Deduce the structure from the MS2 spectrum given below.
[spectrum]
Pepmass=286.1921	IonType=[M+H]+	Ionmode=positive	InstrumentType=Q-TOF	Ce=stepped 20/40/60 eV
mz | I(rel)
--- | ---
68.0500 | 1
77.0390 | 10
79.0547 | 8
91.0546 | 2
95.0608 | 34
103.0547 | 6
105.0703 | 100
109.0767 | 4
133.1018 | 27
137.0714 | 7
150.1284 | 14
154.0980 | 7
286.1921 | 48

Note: [M+H]+ assumed; M = 286.1921 - 1.0073 = 285.1848 Da.
Exam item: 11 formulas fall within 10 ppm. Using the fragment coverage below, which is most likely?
C14H24FN3O2 -1.5 ppm, 97%
C17H23N3O +2.5 ppm, 100%
C15H28NO2P -3.3 ppm, 74%
C10H20FN9 +7.9 ppm, 94%
C14H27N3OS -9.3 ppm, 97%
Result: C17H23N3O (+2.5 ppm, RDBE 8). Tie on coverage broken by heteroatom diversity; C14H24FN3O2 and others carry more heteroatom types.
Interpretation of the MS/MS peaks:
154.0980 C7H12N3O+, loss of C10H12
150.1284 C10H16N+, loss of C7H8N2O
137.0714 C7H9N2O+, loss of C10H15N
133.1018 C10H13+, loss of C7H11N3O
105.0703 C8H9+, loss of C9H15N3O
103.0547 C8H7+, loss of C9H17N3O
95.0608 C5H7N2+, loss of C12H17NO
79.0547 C6H7+, loss of C11H17N3O
77.0390 C6H5+, loss of C11H19N3O; phenyl
Product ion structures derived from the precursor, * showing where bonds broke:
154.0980 *NC(=O)CCc1cnn(C)c1
150.1284 *NC(C)Cc1ccccc1C
137.0714 *C(=O)CCc1cnn(C)c1
133.1018 *C(C)Cc1ccccc1C
These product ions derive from c1(CC(C)NC(=O)CCc2cnn(C)c2)ccccc1C, molecular formula C17H23N3O.
